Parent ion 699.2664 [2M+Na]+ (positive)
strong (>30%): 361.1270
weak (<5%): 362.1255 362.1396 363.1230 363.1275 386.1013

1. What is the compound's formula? C18H18N4O3
2. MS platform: Bruker timsTOF Pro 2
3. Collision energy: 60 eV
4. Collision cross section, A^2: 255.0
